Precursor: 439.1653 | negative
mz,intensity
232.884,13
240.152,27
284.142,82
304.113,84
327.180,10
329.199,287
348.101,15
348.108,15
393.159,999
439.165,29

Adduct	[M+HCOO]-
Candidate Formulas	C18H26N4O4S (-1.0 ppm), C24H21F3N2 (+3.6 ppm), C11H23F5N8S (-4.0 ppm), C11H20F2N10O4 (+8.6 ppm); 109 CHNOPSFCl formulas within 10 ppm
Formula	C18H26N4O4S
Neutral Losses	CH2O2 (formic acid from the adduct) to 393.159
Smiles	CN(C)C(=O)C1CCS(=O)(=O)C12CN(C(=O)c1ccnn1C1CCCC1)C2
Instrument	Bruker timsTOF Pro 2
Collision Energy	20 eV
Ccs	203.8
